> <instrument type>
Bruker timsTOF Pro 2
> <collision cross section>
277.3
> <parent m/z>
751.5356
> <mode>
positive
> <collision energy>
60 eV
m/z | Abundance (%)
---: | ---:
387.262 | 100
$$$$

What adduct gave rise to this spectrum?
[2M+Na]+
Which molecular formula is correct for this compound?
C21H36N2O3
Fragment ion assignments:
387.262 C21H36N2NaO3+
